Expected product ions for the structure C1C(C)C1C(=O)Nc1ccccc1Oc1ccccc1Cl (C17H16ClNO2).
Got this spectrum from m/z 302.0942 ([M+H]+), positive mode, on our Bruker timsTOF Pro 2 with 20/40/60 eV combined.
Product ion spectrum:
mz,intensity
83.0495,100
93.0576,12
106.0292,3
175.0996,2
211.0631,4
220.0530,6
246.0321,5
302.0948,19
CCS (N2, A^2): 168.4
